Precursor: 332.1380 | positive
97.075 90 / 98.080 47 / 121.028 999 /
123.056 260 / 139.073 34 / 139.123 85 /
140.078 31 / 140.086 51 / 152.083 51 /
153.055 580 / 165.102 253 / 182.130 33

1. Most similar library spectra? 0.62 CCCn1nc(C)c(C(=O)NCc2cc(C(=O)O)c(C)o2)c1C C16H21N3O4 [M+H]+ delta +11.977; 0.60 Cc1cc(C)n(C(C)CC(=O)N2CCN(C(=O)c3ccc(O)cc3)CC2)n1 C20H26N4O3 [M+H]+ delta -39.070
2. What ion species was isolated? [M+Na]+
3. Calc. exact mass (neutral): 309.1477
4. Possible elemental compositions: C8H20FN9OS (-2.5 ppm), C18H19N3O2 (+3.4 ppm), C8H17F2N9O2 (+4.7 ppm), C11H16FN9O (+8.4 ppm); 27 CHNOPSFCl formulas within 10 ppm
5. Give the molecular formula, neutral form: C18H19N3O2
6. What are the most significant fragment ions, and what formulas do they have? 153.055 C9H8NNa+; 123.056 C6H7N2O+; 121.028 C7H5O2+
7. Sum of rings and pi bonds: 11
8. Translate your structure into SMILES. N#Cc1cc(C(=O)N2CCC(c3ccccc3)C(CO)C2)c[nH]1
9. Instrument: Bruker timsTOF Pro 2
10. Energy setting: 40 eV
11. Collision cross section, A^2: 191.9
